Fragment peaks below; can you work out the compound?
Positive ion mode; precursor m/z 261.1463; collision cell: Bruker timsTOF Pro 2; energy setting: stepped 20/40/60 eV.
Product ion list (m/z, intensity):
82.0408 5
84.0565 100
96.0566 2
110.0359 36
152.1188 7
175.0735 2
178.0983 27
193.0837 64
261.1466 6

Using [M+H]+, the arithmetic 261.1463 - 1.0073 gives 260.1390 Da for M.
Of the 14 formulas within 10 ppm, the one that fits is C12H16N6O (+1.8 ppm, RDBE 8).
Taking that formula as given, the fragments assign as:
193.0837 C7H9N6O+, loss of C5H8
178.0983 C9H12N3O+, loss of C3H5N3
152.1188 C8H14N3+, loss of C4H3N3O
110.0359 C4H4N3O+, loss of C8H13N3
84.0565 C3H6N3+, loss of C9H11N3O
82.0408 C3H4N3+, loss of C9H13N3O
Product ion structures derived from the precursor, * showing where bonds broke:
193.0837 *n1nccc1NC(=O)Nc1cc[nH]n1
178.0983 *C(=O)Nc1ccnn1C(C)C1CC1
152.1188 *Nc1ccnn1C(C)C1CC1
110.0359 *C(=O)Nc1cc[nH]n1
Thus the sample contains 3-[1-(1-cyclopropylethyl)-1H-pyrazol-5-yl]-1-(1H-pyrazol-3-yl)urea (C12H16N6O), drawn as CC(C1CC1)n1nccc1NC(=O)Nc1cc[nH]n1.
Similar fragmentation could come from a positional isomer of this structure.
